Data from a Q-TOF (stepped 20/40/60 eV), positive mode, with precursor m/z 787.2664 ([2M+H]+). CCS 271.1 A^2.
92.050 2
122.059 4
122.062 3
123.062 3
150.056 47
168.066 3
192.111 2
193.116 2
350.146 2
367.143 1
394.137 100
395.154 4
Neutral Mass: 393.1300
Formula: C19H18F3N3O3
Fragments: 394.137 C19H19F3N3O3+, 122.059 C7H8NO+
Smiles: COc1cc(C)cnc1C(=O)N1CCNC(=O)C1c1ccc(C(F)(F)F)cc1
